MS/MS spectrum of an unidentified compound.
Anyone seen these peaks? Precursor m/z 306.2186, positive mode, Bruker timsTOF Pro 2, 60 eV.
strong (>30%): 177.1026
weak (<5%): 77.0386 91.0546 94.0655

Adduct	[M+H]+
Neutral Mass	305.2103
Precursor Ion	C17H28N3O2+
Fragments	177.1026 C10H13N2O+
Formula	C17H27N3O2
Smiles	COCC1(C)CCN(C(=O)c2cc(C3CCCCC3)n[nH]2)C1
